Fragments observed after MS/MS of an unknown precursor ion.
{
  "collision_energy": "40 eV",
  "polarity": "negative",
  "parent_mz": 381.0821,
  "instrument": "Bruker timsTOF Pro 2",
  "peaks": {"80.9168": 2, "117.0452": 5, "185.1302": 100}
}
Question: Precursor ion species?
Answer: [M-H]-
Question: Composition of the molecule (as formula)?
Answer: C17H23BrN2O3
Question: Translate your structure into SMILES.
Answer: CCN(CC(=O)O)C1CCN(C(=O)Cc2ccccc2Br)CC1
